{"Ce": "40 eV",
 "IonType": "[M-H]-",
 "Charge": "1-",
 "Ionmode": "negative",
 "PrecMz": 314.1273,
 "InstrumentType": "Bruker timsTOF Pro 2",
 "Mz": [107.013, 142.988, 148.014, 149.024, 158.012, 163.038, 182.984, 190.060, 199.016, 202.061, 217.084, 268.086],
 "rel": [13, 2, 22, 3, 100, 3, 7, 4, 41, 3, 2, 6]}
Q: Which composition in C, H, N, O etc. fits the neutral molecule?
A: C14H22ClN3O3
Q: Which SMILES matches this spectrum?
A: CCOC1CC(O)(CNc2nc(OC)ncc2Cl)C1(C)C
Q: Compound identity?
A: 1-{[(5-chloro-2-methoxypyrimidin-4-yl)amino]methyl}-3-ethoxy-2,2-dimethylcyclobutan-1-ol
